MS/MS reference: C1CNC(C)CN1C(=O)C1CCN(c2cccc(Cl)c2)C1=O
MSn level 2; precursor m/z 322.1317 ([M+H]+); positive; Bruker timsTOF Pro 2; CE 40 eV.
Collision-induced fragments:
101.1078	42
138.0112	12
166.0427	18
194.0373	81
221.0482	100
222.0324	54
265.0749	84
305.1063	21
